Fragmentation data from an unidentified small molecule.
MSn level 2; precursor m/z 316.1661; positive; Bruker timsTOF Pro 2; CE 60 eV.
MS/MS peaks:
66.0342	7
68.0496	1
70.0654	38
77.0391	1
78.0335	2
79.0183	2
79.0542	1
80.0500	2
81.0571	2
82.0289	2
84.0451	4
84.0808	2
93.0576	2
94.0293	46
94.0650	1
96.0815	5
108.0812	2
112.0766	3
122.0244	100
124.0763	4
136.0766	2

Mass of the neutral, [M+H]+ basis: 316.1661 - 1.0073 = 315.1588 Da
Candidate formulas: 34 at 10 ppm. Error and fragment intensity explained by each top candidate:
C10H21N9OS -0.5 ppm, 100%
C17H21N3O3 +1.7 ppm, 100%
C14H22FN3O4 -1.9 ppm, 100%
C15H26NO4P -3.6 ppm, 100%
C12H22ClN7O +4.4 ppm, 100%
Parsimony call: C17H21N3O3 (+1.7 ppm, RDBE 9) beats C10H21N9OS, which covers the fragments equally but needs more heteroatom kinds.
MS2 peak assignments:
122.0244 C6H4NO2+, loss of C11H18N2O
96.0815 C6H10N+, loss of C11H12N2O3
94.0293 C5H4NO+, loss of C12H18N2O2
70.0654 C4H8N+, loss of C13H14N2O3; pyrrolinium (proline/pyrrolidine immonium)
66.0342 C4H4N+, loss of C13H18N2O3
Putative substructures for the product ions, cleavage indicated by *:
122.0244 *Oc1ccc(C(*)=O)cn1
70.0654 *C1CCCN1*
66.0342 *C1CCCN1*
Compound: Cc1cc(C2CCCN2C(=O)c2ccc(OC(C)C)nc2)on1; Formula: C17H21N3O3
